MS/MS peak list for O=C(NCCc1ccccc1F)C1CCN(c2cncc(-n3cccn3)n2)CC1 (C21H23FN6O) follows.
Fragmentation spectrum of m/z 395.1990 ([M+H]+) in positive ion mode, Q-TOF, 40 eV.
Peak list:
#           mass/charge height      Ion
1           82.0655     0.08        C5H8N+
2           120.0563    0.03
3           123.0608    0.15        C8H8F+
4           133.0760    0.04        C8H9N2+
5           140.0873    0.03        C8H11FN+
6           147.0671    0.05        C7H7N4+
7           160.0876    0.18
8           174.0781    1.00
9           188.0885    0.03        C12H11FN+
10          200.0938    0.10
11          211.0986    0.03
12          226.1087    0.03        C12H12N5+
13          228.1250    0.76
14          238.1089    0.07        C13H12N5+
15          256.1200    0.47        C13H14N5O+
16          395.2004    0.10        C21H24FN6O+
Ion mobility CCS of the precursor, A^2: 191.6
